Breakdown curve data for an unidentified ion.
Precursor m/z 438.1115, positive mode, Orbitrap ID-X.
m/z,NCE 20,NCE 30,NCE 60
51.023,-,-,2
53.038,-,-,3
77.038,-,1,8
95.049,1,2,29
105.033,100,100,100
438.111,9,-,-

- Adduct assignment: [M+H]+
- What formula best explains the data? C22H19N3O5S
- Elucidated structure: COc1cc(NC2=NS(=O)(=O)c3ccccc32)c(OC)cc1NC(=O)c1ccccc1
